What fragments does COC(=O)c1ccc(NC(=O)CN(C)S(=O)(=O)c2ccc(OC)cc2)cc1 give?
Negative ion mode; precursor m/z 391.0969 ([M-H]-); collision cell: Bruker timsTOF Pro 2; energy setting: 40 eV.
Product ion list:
- 171.0122, 100 "C7H7O3S-"
- 200.0389, 41 "C8H10NO3S-"
- 107.0508, 31 "C7H7O-"
- 155.9886, 12 "C6H4O3S-"
- 185.0156, 11
- 121.0541, 7 "C7H7NO-"
- 108.0222, 6
- 150.0557, 5 "C8H8NO2-"
- 63.9626, 3 "O2S-"
- 135.0326, 2 "C7H5NO2-"
